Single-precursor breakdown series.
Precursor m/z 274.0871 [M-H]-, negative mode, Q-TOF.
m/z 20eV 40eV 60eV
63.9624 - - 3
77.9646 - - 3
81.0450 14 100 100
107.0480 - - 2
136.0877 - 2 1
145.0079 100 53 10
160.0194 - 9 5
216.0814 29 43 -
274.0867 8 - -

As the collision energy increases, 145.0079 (C4H5N2O2S-) gives way to 81.0450 (C4H5N2-) as the dominant ion.
Q: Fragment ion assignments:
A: 216.0814 C8H14N3O2S-, 145.0079 C4H5N2O2S-, 81.0450 C4H5N2-
Q: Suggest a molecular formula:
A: C10H17N3O4S
Q: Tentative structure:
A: CC(CC)N(CC(=O)O)S(=O)(=O)c1ccnn1C
Q: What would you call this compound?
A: 2-[N-(butan-2-yl)-1-methyl-1H-pyrazole-5-sulfonamido]acetic acid
